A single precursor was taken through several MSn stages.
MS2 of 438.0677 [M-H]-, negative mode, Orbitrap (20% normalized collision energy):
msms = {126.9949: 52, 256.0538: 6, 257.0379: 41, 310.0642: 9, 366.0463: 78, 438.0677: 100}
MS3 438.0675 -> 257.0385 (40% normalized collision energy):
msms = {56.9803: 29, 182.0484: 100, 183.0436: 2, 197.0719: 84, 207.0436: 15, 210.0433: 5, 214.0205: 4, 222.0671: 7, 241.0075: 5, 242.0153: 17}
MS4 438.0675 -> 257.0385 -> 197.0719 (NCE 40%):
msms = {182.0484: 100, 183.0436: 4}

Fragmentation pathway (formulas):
C22H17ClN3O3S- -(C9H8ClNO)-> C13H9N2O2S- -(COS)-> C12H9N2O-
- Determine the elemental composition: C22H18ClN3O3S
- SMILES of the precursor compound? CC(Oc1cccc(Cl)c1)C(=O)Nc1ccc2c(c1)Sc1ncccc1C(=O)N2C
- Name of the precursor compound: 2-(3-chlorophenoxy)-N-(6-methyl-5-oxo-5,6-dihydropyrido[2,3-b][1,5]benzothiazepin-9-yl)propanamide
